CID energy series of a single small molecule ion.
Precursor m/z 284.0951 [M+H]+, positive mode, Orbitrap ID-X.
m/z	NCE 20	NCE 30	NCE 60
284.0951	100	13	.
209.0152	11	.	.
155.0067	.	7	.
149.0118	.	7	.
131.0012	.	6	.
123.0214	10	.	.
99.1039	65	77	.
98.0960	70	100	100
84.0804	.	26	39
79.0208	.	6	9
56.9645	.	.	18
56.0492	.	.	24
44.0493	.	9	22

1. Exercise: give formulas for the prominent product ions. 84.0804 C5H10N+; 56.0492 C3H6N+; 44.0493 C2H6N+
2. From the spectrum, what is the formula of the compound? C13H17NO4S
3. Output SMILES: CC1CCN(S(=O)(=O)c2ccc(C(=O)O)cc2)CC1
